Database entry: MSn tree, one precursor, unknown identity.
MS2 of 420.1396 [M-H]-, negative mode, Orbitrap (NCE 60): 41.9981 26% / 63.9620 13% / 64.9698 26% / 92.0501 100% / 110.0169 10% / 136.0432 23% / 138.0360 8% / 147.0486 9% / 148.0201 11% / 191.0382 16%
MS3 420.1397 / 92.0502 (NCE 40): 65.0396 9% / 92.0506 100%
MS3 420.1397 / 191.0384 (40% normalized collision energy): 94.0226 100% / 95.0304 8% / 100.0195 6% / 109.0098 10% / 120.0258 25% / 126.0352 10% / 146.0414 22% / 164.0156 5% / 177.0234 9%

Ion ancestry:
C20H23FN3O4S-, minus C14H17FN2O4S gives C6H6N-
{"formula": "C20H24FN3O4S", "smiles": "c1(NC(=O)C(C)NC(=O)c2ccc(F)c(S(=O)(=O)N(CC)CC)c2)ccccc1"}
